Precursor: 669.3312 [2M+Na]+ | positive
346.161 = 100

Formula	C15H24F3NO3
Smiles	COC1(C(=O)N2CCCC(O)(C(F)(F)F)CC2)CCCCC1
Name	1-(1-methoxycyclohexanecarbonyl)-4-(trifluoromethyl)azepan-4-ol
Instrument	Bruker timsTOF Pro 2
Collision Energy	60 eV
Ccs	235.3
